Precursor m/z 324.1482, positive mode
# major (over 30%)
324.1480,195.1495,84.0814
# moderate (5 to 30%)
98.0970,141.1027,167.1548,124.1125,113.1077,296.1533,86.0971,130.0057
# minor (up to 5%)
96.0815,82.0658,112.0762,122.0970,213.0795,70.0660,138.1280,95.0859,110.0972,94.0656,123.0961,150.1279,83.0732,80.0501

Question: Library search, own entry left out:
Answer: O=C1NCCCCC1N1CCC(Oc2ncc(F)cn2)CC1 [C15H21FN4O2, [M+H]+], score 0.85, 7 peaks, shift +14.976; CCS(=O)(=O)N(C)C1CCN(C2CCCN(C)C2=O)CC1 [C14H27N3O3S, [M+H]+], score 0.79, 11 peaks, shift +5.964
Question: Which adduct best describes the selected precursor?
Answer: [M+H]+
Question: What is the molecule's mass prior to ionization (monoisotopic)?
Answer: 323.1401
Question: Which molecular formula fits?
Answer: C16H22ClN3O2
Question: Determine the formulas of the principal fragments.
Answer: 195.1495 C11H19N2O+; 98.0970 C6H12N+; 84.0814 C5H10N+
Question: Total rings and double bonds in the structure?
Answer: 7
Question: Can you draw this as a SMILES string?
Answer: N1(C2CCCCNC2=O)CCC(Oc2cncc(Cl)c2)CC1
Question: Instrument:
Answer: Bruker timsTOF Pro 2
Question: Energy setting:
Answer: stepped 20/40/60 eV
Question: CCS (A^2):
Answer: 182.2
